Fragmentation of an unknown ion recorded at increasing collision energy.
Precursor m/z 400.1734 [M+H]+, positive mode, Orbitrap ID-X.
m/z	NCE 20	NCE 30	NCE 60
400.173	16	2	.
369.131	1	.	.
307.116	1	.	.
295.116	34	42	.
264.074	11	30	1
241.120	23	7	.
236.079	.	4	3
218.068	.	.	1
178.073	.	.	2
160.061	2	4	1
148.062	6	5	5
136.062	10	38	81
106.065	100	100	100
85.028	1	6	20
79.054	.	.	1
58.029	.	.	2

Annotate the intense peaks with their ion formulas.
295.116 C11H15N6O4+; 264.074 C10H10N5O4+; 241.120 C12H13N6+; 136.062 C5H6N5+; 106.065 C7H8N+; 85.028 C4H5O2+
Deduce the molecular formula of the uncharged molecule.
C18H21N7O4
What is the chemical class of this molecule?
Nucleosides, nucleotides, and analogues / Purine nucleosides
What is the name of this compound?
Ab-meca
Canonical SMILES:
CNC(=O)C1OC(n2cnc3c(NCc4ccc(N)cc4)ncnc32)C(O)C1O
